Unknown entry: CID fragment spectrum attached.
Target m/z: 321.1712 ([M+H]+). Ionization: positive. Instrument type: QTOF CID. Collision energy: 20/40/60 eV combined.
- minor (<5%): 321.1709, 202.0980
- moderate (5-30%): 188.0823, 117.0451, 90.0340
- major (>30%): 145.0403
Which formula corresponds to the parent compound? C19H20N4O
Predicted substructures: amide; tertiary amine; benzene ring; pyridine; piperazine; pyrazole
Name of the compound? 4-methyl-2-phenyl-1-{pyrazolo[1,5-a]pyridine-3-carbonyl}piperazine
Candidate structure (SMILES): CN1CCN(C(=O)c2cnn3ccccc23)C(c2ccccc2)C1
